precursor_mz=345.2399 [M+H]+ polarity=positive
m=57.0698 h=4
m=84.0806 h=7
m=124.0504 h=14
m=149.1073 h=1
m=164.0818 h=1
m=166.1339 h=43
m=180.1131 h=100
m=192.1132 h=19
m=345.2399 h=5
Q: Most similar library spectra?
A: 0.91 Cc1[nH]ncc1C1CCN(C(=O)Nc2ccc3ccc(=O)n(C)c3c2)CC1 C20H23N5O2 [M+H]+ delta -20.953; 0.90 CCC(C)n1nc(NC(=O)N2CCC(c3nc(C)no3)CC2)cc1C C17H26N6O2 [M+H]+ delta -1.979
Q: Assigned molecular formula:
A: C18H28N6O
Q: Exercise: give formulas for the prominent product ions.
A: 192.1132 C10H14N3O+; 180.1131 C9H14N3O+; 166.1339 C9H16N3+; 124.0504 C5H6N3O+; 84.0806 C5H10N+
Q: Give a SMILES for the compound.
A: Cc1c(NC(=O)N2CCC(c3ccnn3C)CC2)cnn1CC(C)C
Q: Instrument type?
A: Orbitrap ID-X
Q: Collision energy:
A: NCE 30%
